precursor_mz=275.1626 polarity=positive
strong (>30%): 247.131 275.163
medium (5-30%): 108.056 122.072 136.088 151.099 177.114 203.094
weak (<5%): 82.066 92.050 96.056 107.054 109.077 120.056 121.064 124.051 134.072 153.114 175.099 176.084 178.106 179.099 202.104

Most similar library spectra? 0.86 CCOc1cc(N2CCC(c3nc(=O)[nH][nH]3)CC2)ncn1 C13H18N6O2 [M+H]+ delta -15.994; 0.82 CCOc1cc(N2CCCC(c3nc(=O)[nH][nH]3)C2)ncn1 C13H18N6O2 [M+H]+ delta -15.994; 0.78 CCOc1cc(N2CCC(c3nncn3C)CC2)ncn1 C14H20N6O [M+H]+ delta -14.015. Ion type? [M+H]+. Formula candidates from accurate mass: C10H19FN6O2 (-0.1 ppm), C13H18N6O (+4.1 ppm), C17H22O3 (-5.7 ppm); 15 CHNOPSFCl formulas within 10 ppm. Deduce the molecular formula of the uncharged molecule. C13H18N6O. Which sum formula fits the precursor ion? C13H19N6O+. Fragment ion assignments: 247.131 C11H15N6O+, 151.099 C7H11N4+, 136.088 C7H10N3+, 122.072 C6H8N3+, 108.056 C5H6N3+. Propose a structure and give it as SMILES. CCOc1cc(N2CCC(c3nnc[nH]3)CC2)ncn1. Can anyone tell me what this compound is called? 4-ethoxy-6-[4-(4H-1,2,4-triazol-3-yl)piperidin-1-yl]pyrimidine. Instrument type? Bruker timsTOF Pro 2. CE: stepped 20/40/60 eV. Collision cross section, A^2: 166.8.
